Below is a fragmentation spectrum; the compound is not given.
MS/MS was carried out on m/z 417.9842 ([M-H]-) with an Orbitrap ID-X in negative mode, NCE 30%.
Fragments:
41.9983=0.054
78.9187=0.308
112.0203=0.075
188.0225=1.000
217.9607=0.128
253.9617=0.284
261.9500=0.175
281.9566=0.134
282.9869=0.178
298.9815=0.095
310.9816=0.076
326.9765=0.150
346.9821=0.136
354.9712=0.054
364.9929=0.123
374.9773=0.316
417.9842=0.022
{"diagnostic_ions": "78.9187 = bromide", "formula": "C17H11BrFN3O4", "groups": "imide; benzene ring; aryl fluoride; aryl bromide", "smiles": "Brc1ccc(CN2C(=O)c3cccn3C3(CC(=O)NC3=O)C2=O)c(F)c1", "name": "Ranirestat"}
